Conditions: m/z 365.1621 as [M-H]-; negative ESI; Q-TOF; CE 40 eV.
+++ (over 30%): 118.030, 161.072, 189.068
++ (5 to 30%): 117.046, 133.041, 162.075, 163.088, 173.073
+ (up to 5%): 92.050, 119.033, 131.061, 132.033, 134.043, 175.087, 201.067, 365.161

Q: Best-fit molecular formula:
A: C20H22N4O3
Q: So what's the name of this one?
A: N-ethyl-3-[2-(3-ethyl-2-oxo-2,3-dihydro-1H-1,3-benzodiazol-1-yl)acetamido]benzamide
Q: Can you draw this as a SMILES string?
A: CCNC(=O)c1cccc(NC(=O)Cn2c(=O)n(CC)c3ccccc32)c1
